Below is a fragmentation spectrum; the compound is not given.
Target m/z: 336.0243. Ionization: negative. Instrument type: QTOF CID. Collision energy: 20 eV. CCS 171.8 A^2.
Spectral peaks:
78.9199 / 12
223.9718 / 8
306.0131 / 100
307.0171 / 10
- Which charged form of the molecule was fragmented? [M-H]-
- Ion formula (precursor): C15H15BrNO3-
- Fragment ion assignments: 306.0131 C14H13BrNO2-; 223.9718 C9H7BrNO-; 78.9199 Br-
- Which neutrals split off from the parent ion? CH2O (formaldehyde) to 306.0131
- Neutral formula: C15H16BrNO3
- Sum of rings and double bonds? 8
- What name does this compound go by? N-[2-(3-bromophenyl)-1-hydroxypropan-2-yl]-3-methylfuran-2-carboxamide
- Translate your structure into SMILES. Cc1ccoc1C(=O)NC(C)(CO)c1cccc(Br)c1
